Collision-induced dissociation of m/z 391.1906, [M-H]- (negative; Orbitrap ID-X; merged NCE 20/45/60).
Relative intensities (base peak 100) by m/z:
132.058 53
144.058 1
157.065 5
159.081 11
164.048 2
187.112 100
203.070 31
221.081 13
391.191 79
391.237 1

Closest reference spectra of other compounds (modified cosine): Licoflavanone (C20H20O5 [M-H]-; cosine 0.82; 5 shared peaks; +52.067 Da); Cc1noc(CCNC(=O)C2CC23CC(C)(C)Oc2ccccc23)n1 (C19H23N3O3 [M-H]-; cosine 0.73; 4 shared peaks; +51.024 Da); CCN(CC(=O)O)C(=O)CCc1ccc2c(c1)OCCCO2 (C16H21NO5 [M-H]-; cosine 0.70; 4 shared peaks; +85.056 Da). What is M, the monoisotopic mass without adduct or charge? 392.1988. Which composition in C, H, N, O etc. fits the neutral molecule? C25H28O4. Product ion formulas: 203.070 C12H11O3-; 187.112 C13H15O-; 132.058 C9H8O-. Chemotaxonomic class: Phenylpropanoids and polyketides > Flavonoids. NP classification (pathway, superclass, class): Shikimates and Phenylpropanoids; Flavonoids; Flavanones. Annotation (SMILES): CC(C)=CCc1cc(C2CC(=O)c3ccc(O)c(CC=C(C)C)c3O2)ccc1O. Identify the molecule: Glabrol. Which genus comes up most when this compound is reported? Glycyrrhiza.
